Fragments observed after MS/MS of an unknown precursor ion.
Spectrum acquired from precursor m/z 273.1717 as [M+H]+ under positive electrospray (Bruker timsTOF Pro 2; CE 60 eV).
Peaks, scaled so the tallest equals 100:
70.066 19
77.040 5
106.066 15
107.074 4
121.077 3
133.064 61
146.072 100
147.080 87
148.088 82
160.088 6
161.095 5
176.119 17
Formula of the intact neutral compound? C15H20N4O. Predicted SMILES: CCn1c(NC(=O)C2CCCN2)nc2cc(C)ccc21.
